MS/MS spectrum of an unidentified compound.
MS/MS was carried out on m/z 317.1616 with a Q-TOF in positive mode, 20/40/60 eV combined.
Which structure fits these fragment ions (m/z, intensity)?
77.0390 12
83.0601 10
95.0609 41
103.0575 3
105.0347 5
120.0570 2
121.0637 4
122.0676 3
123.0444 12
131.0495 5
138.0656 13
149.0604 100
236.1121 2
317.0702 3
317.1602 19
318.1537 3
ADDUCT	[M+H]+
FORMULA	C16H20N4O3
SMILES	O1CCOc2cc(CNC(=O)N(C)Cc3cnn(C)c3)ccc21
